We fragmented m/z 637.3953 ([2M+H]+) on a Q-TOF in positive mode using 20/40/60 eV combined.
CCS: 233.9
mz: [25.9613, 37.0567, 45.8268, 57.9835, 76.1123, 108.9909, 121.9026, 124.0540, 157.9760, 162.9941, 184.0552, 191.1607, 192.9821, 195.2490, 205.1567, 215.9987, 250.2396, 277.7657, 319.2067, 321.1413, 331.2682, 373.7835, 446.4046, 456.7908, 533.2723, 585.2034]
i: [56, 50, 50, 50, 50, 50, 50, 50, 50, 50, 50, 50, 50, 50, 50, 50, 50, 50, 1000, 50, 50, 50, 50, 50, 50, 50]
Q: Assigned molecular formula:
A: C18H26N2O3
Q: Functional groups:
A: amide; pyridine; morpholine
Q: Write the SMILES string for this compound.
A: CCOc1nc(C)ccc1C(=O)N1CCOCC12CCCCC2
Q: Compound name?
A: 1-(2-ethoxy-6-methylpyridine-3-carbonyl)-4-oxa-1-azaspiro[5.5]undecane
